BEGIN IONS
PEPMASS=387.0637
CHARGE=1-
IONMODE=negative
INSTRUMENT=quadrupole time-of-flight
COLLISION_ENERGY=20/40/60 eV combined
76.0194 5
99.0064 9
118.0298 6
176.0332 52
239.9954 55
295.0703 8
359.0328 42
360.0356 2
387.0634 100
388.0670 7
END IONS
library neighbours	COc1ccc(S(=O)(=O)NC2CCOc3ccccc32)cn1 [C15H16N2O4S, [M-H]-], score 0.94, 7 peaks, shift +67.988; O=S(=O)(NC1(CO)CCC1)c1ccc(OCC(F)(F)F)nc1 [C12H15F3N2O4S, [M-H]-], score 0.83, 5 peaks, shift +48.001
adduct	[M-H]-
formula	C16H15F3N2O4S
smiles	O=S(=O)(NC1CCOc2ccccc21)c1ccc(OCC(F)(F)F)nc1
